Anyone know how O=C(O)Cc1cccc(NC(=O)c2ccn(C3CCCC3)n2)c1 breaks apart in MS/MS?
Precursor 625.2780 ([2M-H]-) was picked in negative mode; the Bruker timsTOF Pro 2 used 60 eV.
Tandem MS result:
- 106.0660;60 C7H8N-
- 108.0820;11 C7H10N-
- 133.0757;5 C8H9N2-
- 135.0917;4 C8H11N2-
- 161.0716;38 C9H9N2O-
- 200.0822;95 C11H10N3O-
- 268.1450;100 C16H18N3O-
